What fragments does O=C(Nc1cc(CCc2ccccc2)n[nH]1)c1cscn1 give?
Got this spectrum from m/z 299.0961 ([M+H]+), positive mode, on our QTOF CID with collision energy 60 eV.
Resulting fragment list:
moderate (5-30%)	79.029 80.037 91.054 190.031
major (>30%)	83.990 111.985
CCS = 169.9
